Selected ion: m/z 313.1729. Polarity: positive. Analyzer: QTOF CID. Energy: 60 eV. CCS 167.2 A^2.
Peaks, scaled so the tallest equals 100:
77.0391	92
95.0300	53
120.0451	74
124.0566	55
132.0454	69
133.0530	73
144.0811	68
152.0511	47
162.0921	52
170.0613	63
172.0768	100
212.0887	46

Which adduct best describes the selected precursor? [M+H]+
Which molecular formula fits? C16H22F2N2O2
Functional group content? amide, aniline nitrogen, benzene ring, pyrrolidine
Structure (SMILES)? CCC(C)C(=O)NC1CCN(c2ccccc2OC(F)F)C1
